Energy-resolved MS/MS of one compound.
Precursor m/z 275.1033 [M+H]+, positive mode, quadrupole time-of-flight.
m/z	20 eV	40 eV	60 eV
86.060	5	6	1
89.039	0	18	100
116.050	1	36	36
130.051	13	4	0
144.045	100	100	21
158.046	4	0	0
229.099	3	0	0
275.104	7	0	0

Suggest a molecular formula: C14H14N2O4. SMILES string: O=C(O)C1CN(C(=O)c2cc3ccccc3[nH]2)CCO1.
